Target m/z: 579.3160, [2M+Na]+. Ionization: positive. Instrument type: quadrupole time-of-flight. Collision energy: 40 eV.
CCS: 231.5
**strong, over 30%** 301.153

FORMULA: C15H22N2O3
